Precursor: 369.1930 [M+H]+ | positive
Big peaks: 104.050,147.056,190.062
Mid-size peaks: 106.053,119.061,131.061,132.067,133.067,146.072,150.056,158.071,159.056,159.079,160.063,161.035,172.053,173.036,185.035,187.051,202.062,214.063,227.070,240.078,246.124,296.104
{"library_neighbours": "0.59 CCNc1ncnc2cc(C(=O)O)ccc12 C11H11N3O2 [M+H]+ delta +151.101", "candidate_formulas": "C14H30Cl2N6O (-0.2 ppm), C20H24N4O3 (+2.4 ppm), C15H30FN2O5P (-5.2 ppm); 58 CHNOPSFCl formulas within 10 ppm", "formula": "C20H24N4O3", "fragments": "190.062 C9H8N3O2+; 147.056 C8H7N2O+; 104.050 C7H6N+", "smiles": "NC(=O)c1ccc(NC(=O)c2coc(CC3CC3)n2)cc1N1CCCCC1", "instrument": "Bruker timsTOF Pro 2", "collision_energy": "60 eV", "ccs": "202.3"}
